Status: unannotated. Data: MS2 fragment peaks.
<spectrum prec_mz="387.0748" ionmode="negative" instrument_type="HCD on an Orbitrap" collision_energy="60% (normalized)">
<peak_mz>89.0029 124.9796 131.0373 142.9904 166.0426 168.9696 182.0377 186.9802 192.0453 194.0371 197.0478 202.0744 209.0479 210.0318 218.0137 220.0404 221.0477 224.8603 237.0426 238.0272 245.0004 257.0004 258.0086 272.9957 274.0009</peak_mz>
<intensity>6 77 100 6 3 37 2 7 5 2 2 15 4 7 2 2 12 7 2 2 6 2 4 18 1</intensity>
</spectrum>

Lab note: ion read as [M-H]-, so M = 387.0748 + 1.0073 = 388.0821 Da.
Taking C19H17ClN2O5 from the 97 candidates at 5 ppm (-1.3 ppm error, RDBE 12).
Given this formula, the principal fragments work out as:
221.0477 C11H10ClN2O-, loss of C8H6O4
202.0744 C11H10N2O2-, loss of C8H6ClO3
142.9904 C6H4ClO2-, loss of C13H12N2O3
124.9796 C6H2ClO-, loss of C13H14N2O4
89.0029 C6HO-, loss of C13H15ClN2O4
Which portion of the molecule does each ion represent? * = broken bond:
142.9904 *c1cc(Cl)c(O)cc1O
89.0029 *Oc1ccc(*)cc1
Formula C19H17ClN2O5 - structure CCNC(=O)c1noc(-c2cc(Cl)c(O)cc2O)c1-c1ccc(OC)cc1.
Ontology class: Benzenediols
